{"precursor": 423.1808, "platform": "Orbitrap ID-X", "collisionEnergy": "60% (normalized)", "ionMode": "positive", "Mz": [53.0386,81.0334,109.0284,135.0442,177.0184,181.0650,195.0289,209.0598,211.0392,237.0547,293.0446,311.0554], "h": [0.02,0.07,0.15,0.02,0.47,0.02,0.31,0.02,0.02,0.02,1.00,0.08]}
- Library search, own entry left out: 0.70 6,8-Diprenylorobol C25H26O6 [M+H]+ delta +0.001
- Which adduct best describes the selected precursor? [M+H]+
- Possible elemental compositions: C12H25F3N6O7 (-0.4 ppm), C25H26O6 (+1.4 ppm), C14H30F3N4O3PS (+1.6 ppm), C16H33Cl2FN2O5 (-3.6 ppm); 89 CHNOPSFCl formulas within 5 ppm
- Anyone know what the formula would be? C25H26O6
- What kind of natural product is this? Shikimates and Phenylpropanoids; Isoflavonoids; Isoflavones
- In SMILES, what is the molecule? CC(C)=CCc1c(O)c(CC=C(C)C)c2occ(-c3ccc(O)cc3O)c(=O)c2c1O
- Exam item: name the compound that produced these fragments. 8-prenylluteone
- Known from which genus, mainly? Erythrina
